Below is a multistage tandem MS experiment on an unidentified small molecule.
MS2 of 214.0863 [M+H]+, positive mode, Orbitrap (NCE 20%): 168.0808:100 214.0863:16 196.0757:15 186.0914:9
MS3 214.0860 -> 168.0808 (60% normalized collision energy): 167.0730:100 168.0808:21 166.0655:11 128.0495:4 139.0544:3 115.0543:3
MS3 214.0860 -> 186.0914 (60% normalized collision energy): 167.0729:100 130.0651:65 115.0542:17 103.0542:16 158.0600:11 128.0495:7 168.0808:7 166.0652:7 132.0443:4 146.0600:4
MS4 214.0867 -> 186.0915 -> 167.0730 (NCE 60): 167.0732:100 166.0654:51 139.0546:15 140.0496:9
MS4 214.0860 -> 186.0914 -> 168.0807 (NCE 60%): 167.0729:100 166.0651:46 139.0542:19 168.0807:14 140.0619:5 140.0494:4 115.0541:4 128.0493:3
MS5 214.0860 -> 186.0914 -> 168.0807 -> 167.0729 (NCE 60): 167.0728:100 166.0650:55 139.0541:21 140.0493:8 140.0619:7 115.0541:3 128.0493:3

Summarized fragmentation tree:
C13H12NO2+ -(CH2O2)-> C12H10N+
C13H12NO2+ -(CO)-> C12H12NO+ -(H3O)-> C12H9N+
C13H12NO2+ -(CO)-> C12H12NO+ -(H2O)-> C12H10N+ -(H)-> C12H9N+
1. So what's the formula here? C13H11NO2
2. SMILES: O=C(O)c1nc2ccccc2cc1C1CC1
